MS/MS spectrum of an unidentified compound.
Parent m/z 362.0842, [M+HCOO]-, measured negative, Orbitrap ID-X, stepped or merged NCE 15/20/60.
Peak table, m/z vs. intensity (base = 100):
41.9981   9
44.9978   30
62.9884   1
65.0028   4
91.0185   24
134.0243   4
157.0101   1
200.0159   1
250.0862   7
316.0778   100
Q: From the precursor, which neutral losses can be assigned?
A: CH2O2 (formic acid from the adduct) to 316.0778
Q: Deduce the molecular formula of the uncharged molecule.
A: C17H13F2NO3
Q: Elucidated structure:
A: O=C(NC1Cc2ccccc2C1)c1ccc2c(c1)OC(F)(F)O2
